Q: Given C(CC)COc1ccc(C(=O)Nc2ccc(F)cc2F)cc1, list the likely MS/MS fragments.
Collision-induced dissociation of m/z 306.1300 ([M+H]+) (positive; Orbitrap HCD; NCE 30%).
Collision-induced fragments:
57.0699|3%
95.0491|13%
121.0284|61%
156.0258|2%
177.0914|100%
250.0680|4%
306.1310|15%
